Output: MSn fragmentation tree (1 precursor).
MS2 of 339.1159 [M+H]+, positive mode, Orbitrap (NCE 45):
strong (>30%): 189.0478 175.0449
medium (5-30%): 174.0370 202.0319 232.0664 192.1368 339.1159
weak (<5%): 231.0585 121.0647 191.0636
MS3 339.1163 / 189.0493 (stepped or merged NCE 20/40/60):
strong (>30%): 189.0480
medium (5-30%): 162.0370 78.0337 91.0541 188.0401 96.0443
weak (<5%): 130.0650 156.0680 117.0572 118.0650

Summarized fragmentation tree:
C19H19N2O2S+, minus C9H10O2 gives C10H9N2S+
formula	C19H18N2O2S
smiles	C(Oc1ccccc1C)C(=O)NCc1cncc(-c2ccsc2)c1
